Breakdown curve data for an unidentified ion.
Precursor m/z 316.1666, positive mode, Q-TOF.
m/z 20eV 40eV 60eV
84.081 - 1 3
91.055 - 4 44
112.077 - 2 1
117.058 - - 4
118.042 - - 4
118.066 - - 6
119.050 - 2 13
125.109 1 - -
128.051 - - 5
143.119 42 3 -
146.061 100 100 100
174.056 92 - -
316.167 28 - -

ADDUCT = [M+H]+
FORMULA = C17H21N3O3
SMILES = c1cccc2c1C(=O)N(CC(=O)N1CCCC(C(=O)NC)C1)C2
